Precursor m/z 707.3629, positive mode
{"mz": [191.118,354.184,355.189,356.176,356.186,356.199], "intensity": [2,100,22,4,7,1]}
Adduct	[2M+H]+
Neutral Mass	353.1773
Formula	C17H27N3O3S
Smiles	CCN1C(=O)CC(CNS(=O)(=O)CC(C)(C)C)C1c1cccnc1
Instrument	Bruker timsTOF Pro 2
Collision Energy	40 eV
Ccs	266.6
